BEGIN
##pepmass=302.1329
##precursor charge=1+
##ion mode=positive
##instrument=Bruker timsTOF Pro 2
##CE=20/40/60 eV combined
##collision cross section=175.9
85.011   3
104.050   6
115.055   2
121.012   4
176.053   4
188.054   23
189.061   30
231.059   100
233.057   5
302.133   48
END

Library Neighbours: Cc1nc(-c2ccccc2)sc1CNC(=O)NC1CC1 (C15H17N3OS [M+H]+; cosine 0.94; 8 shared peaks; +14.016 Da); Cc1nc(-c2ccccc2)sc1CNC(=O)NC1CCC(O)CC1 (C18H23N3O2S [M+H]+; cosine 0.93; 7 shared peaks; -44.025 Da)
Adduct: [M+H]+
Formula: C16H19N3OS
Precursor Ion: C16H20N3OS+
Fragments: 231.059 C12H11N2OS+, 189.061 C11H11NS+, 188.054 C11H10NS+, 176.053 C10H10NS+
Smiles: Cc1nc(-c2ccccc2)sc1CNC(=O)N1CCCC1
Name: N-[(4-methyl-2-phenyl-1,3-thiazol-5-yl)methyl]pyrrolidine-1-carboxamide
